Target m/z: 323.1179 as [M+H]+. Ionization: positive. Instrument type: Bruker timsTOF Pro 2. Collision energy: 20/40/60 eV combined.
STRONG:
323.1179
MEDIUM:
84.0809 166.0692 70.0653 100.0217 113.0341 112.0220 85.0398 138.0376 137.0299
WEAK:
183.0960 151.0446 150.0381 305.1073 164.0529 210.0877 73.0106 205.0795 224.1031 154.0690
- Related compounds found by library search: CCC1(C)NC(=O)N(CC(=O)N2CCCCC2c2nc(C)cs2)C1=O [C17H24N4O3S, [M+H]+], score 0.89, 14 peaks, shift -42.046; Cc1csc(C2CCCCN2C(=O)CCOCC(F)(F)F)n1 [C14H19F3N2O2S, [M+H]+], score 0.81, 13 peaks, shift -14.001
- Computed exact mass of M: 322.1100
- Formula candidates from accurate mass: C22H14N2O (0.0 ppm), C14H18N4O3S (+2.1 ppm), C12H20FN2O5P (+3.8 ppm), C15H11FN8 (+4.8 ppm), C14H15FN4O4 (+9.0 ppm); 61 CHNOPSFCl formulas within 10 ppm
- Elemental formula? C14H18N4O3S
- Lost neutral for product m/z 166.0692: C5H7N3O3
- Which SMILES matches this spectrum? Cc1csc(C2CCCCN2C(=O)CN2C(=O)CNC2=O)n1
